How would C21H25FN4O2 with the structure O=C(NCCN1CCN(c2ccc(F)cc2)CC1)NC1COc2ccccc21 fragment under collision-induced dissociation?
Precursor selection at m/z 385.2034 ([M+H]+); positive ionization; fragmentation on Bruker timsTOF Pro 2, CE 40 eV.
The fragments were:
87.056 100 C3H7N2O+
207.130 70 C12H16FN2+
119.050 42 C8H7O+
91.055 22 C7H7+
224.156 20 C12H19FN3+
250.136 19 C13H17FN3O+
150.072 19 C9H9FN+
84.081 18 C5H10N+
113.071 11 C5H9N2O+
181.114 10 C10H14FN2+
178.090 9 C10H11FN2+
138.072 5 C8H9FN+
122.040 3 C7H5FN+
Ion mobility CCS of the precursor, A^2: 197.8
